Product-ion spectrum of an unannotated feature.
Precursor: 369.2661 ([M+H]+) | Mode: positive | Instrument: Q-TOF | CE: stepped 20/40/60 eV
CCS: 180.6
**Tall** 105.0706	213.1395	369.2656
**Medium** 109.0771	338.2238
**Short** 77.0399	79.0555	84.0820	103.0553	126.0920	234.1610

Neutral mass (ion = [M+H]+): 369.2661 - 1.0073 = 368.2588 Da.
Mass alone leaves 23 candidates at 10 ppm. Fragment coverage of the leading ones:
C19H33FN4O2 +0.2 ppm, 76%
C20H37N2O2P -1.2 ppm, 76%
C22H32N4O +3.3 ppm, 100%
C15H29FN10 +7.5 ppm, 74%
Fragments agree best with C22H32N4O, which has 9 rings plus double bonds and a +3.3 ppm error.
Can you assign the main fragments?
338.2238 C21H28N3O+, loss of methylamine (CH5N)
213.1395 C14H17N2+, loss of C8H16N2O
109.0771 C6H9N2+, loss of C16H24N2O
105.0706 C8H9+, loss of C14H24N4O
77.0399 C6H5+, loss of C16H28N4O; phenyl
Parts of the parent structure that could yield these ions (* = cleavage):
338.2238 *CC1CCCN1C(=O)CCc1c(C)nn(Cc2ccc(C)cc2)c1C
213.1395 *Cc1c(C)nn(Cc2ccc(C)cc2)c1C
105.0706 *Cc1ccc(C)cc1
77.0399 *c1ccc(*)cc1
The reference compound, CNCC1CCCN1C(=O)CCc1c(C)nn(Cc2ccc(C)cc2)c1C, has the formula C22H32N4O.
